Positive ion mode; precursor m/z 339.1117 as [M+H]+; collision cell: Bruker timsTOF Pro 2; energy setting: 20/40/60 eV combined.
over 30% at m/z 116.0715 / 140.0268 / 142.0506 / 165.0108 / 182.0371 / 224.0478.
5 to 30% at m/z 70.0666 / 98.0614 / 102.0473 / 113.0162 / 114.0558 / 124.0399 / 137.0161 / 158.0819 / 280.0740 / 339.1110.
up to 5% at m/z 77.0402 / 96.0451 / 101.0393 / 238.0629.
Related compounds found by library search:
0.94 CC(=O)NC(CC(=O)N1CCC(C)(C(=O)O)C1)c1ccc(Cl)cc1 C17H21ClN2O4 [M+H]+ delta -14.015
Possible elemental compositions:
C11H22ClF3N2O2S (+0.5 ppm), C16H25Cl2FS (+1.8 ppm), C16H19ClN2O4 (+3.2 ppm), C13H19FO9 (+9.2 ppm); 82 CHNOPSFCl formulas within 10 ppm
Elemental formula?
C16H19ClN2O4
PRECURSOR_FORMULA:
C16H20ClN2O4+
Formula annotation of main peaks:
165.0108 C9H6ClO+, 142.0506 C6H8NO3+, 140.0268 C7H7ClN+
Tentative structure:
CC(=O)NC(CC(=O)N1CCC(C(=O)O)C1)c1ccc(Cl)cc1
Known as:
1-[3-(4-chlorophenyl)-3-acetamidopropanoyl]pyrrolidine-3-carboxylic acid
